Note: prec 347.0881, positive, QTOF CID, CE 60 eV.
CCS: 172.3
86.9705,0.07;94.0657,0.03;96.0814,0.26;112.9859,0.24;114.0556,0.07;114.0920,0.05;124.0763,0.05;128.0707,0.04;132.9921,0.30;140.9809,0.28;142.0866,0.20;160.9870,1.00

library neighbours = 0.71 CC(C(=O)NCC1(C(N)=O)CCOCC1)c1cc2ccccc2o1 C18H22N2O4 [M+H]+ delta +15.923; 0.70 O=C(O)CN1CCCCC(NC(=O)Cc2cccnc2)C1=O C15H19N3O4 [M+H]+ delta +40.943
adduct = [M+H]+
formula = C14H16F2N2O4S
fragments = 140.9809 C6H2FOS+; 112.9859 C5H2FS+; 96.0814 C6H10N+
rdbe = 7
smiles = O=C(O)CN1CCCCC(NC(=O)c2cscc2C(F)F)C1=O
